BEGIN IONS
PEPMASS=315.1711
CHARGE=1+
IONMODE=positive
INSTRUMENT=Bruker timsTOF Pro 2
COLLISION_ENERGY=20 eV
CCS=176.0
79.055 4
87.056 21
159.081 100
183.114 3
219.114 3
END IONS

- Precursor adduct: [M+H]+
- Which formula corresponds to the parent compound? C18H22N2O3
- Annotate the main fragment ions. 159.081 C11H11O+; 87.056 C3H7N2O+; 79.055 C6H7+
- Functional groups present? alcohol, urea, benzene ring, furan
- SMILES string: Cc1c(C(C)NC(=O)NC2C=CC(CO)C2)oc2ccccc12
